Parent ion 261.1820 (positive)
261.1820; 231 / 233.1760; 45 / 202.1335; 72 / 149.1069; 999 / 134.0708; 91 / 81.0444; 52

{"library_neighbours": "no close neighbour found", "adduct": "[M+H]+", "neutral_mass": "260.1749", "candidate_formulas": "C13H20N6 (-0.8 ppm), C15H23F3 (-1.8 ppm), C12H24N2O4 (+4.3 ppm)", "formula": "C13H20N6", "precursor_ion": "C13H21N6+", "smiles": "C1CCCC1n1ccc(Cn2cc(CNC)nn2)n1", "instrument": "Orbitrap ID-X", "collision_energy": "NCE 15%"}
